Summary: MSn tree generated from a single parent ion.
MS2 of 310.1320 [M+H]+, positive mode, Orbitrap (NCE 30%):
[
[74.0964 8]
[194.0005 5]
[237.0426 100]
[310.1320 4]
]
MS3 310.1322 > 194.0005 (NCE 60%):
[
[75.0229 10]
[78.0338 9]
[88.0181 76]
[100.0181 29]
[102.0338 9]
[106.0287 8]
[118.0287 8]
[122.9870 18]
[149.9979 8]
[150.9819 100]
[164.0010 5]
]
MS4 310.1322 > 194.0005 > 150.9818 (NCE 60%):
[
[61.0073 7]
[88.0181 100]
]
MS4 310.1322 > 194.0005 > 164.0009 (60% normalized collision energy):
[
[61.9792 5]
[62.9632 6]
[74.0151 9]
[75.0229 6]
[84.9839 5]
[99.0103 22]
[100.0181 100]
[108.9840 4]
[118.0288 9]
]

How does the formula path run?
C15H21ClN3O2+ -(C6H16N2)-> C9H5ClNO2+ -(C2H3O)-> C7H2ClNO+
Formula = C15H20ClN3O2
Smiles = CCN(CC)CCNC(=O)c1cc(C#N)c(Cl)cc1OC
